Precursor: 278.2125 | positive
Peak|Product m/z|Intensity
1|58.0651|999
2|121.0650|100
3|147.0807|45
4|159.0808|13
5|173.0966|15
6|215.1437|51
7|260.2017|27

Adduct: [M+H]+
Formula: C17H27NO2
Fragments: 215.1437 C15H19O+, 147.0807 C10H11O+, 121.0650 C8H9O+, 58.0651 C3H8N+
Diagnostic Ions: 58.0651 = dimethyliminium
Class: Anisoles
Smiles: COc1ccc(C(CN(C)C)C2(O)CCCCC2)cc1
Name: venlafaxine
Instrument: Orbitrap ID-X
Collision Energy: NCE 30%
